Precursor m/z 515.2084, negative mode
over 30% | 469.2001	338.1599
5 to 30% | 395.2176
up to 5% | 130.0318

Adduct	[M+HCOO]-
Formula	C23H30N6O3S
Groups	amide; thioether; benzene ring; pyrimidine
Smiles	O=C(NC1CCCC1)c1ccc2c(=O)n(CCC)c3nnc(SCC(=O)NC(C)C)n3c2c1
Instrument	Orbitrap ID-X
Collision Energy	NCE 15
